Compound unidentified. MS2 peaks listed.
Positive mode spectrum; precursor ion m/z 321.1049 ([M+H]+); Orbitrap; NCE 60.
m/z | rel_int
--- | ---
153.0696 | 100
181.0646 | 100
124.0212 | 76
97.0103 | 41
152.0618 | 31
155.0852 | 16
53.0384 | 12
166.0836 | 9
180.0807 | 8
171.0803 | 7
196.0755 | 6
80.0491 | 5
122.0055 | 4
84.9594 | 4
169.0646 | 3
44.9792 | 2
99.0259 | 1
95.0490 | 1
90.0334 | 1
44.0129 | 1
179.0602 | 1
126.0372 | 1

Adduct [M+H]+ -> M = 321.1049 - 1.0073 = 320.0976 Da
The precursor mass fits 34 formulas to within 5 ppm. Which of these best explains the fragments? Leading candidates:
C9H14F2N8OS -1.0 ppm, 99%
C19H16N2OS -2.2 ppm, 97%
C12H13FN8S +2.6 ppm, 72%
C11H18ClFN6S -3.1 ppm, 97%
Tie-break: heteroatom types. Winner C19H16N2OS (-2.2 ppm, RDBE 13); runner-up C9H14F2N8OS needs more element kinds.
What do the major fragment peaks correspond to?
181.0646 C13H9O+, loss of C6H8N2S
153.0696 C12H9+, loss of C7H8N2OS
152.0618 C12H8+, loss of C7H9N2OS
124.0212 C6H6NS+, loss of C13H11NO
97.0103 C5H5S+, loss of C14H12N2O
Fragment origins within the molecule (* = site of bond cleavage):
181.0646 *C(=O)c1ccc(-c2ccccc2)cc1
153.0696 *c1ccc(-c2ccccc2)cc1
152.0618 *c1ccc(-c2ccccc2)cc1
124.0212 *N=Cc1ccc(C)s1
Output: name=N'-[(5-methyl-2-thienyl)methylene]-4-biphenylcarbohydrazide; formula=C19H16N2OS; smiles=Cc1ccc(C=NNC(=O)c2ccc(-c3ccccc3)cc2)s1
Because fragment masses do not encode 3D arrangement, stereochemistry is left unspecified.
